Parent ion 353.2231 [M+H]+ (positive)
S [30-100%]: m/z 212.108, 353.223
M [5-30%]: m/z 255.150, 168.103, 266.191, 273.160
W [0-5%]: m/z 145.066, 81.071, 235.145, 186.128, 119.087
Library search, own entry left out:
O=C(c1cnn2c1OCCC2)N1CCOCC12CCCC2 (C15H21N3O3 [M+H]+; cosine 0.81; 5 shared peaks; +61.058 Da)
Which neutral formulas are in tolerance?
C17H31F3N2S (-0.5 ppm), C13H30FN6O2P (+1.8 ppm), C22H28N2O2 (+2.1 ppm); 31 CHNOPSFCl formulas within 10 ppm
Candidate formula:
C22H28N2O2
Determine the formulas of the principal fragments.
273.160 C16H21N2O2+; 255.150 C16H19N2O+; 212.108 C14H14NO+; 168.103 C9H14NO2+; 81.071 C6H9+
Degree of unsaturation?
10
Functional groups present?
amide; benzene ring; morpholine
Give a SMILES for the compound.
CC(Cc1ccccc1)n1cccc1C(=O)N1CCOCC12CCCC2
Instrument:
Bruker timsTOF Pro 2
Collision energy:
20 eV
CCS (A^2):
179.7
